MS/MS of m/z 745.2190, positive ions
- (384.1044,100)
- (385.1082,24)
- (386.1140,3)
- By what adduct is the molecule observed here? [2M+Na]+
- Which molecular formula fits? C17H14F3N5O
- Annotate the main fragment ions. 384.1044 C17H14F3N5NaO+
- Instrument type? Bruker timsTOF Pro 2
- Collision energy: 40 eV
- Collision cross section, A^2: 268.3
